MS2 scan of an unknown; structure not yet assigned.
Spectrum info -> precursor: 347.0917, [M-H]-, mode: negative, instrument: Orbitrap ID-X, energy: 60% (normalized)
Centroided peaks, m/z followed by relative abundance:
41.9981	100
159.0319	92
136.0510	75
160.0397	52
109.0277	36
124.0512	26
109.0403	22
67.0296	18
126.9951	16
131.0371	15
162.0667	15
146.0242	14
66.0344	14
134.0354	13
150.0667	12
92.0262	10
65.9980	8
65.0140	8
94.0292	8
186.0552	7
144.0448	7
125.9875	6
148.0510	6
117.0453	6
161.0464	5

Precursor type [M-H]-; M(neutral) = 347.0917 + 1.0073 = 348.0990 Da.
Mass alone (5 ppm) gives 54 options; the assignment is C16H17ClN4O3, error +0.2 ppm, RDBE 10.
Annotated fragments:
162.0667 C8H8N3O-, loss of C8H8ClNO2
160.0397 C9H6NO2-, loss of C7H10ClN3O
146.0242 C8H4NO2-, loss of C8H12ClN3O
136.0510 C6H6N3O-, loss of C10H10ClNO2
126.9951 C6H4ClO-, loss of C10H12N4O2
124.0512 C5H6N3O-, loss of C11H10ClNO2
109.0403 C5H5N2O-, loss of C11H11ClN2O2
67.0296 C3H3N2-, loss of C13H13ClN2O3
41.9981 CNO-, loss of C15H16ClN3O2; cyanate
Pieces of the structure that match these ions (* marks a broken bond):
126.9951 *c1cc(O)ccc1Cl
124.0512 *N(*)c1cc(OC)ncn1
109.0403 *c1cc(OC)ncn1
The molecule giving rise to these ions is COc1cc(N2CCN(C(=O)c3cc(O)ccc3Cl)CC2)ncn1 (C16H17ClN4O3).
